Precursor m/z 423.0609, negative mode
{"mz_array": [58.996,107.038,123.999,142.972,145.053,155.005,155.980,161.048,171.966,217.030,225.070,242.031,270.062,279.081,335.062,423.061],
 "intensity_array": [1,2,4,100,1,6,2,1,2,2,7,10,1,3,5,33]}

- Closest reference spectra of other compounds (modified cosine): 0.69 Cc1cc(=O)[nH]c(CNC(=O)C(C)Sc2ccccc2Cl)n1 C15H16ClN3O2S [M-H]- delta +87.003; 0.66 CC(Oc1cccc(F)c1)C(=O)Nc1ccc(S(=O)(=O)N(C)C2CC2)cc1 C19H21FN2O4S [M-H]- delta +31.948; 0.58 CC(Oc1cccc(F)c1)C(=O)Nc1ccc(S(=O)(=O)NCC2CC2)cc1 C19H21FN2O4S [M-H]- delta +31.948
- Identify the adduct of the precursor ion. [M-H]-
- Candidate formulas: C19H21ClN2O3S2 (-0.1 ppm), C9H17Cl2F3N10S (-1.4 ppm), C16H19ClF2N2O5S (+2.5 ppm), C18H16ClF2N4O2P (+3.4 ppm), C12H9F5N8O4 (+3.5 ppm); 151 CHNOPSFCl formulas within 5 ppm
- Neutral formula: C19H21ClN2O3S2
- Precursor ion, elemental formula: C19H20ClN2O3S2-
- Precursor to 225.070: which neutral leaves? C9H7ClOS
- Total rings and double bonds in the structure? 10
- Compound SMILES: CC(Sc1ccc(Cl)cc1)C(=O)Nc1ccc(S(=O)(=O)N2CCCC2)cc1
- Which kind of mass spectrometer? Orbitrap ID-X
- CE: merged NCE 20/45/60
